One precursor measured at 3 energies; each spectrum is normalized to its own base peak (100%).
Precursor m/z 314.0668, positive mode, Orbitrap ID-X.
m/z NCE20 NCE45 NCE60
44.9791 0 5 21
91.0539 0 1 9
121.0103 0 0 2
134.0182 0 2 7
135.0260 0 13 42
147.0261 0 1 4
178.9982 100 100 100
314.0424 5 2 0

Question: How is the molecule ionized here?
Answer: [M+H]+
Question: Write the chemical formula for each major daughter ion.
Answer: 178.9982 C9H7S2+
Question: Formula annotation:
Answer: C17H15NOS2
Question: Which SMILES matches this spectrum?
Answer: Cc1ccccc1C(=O)NC(c1ccsc1)c1cccs1
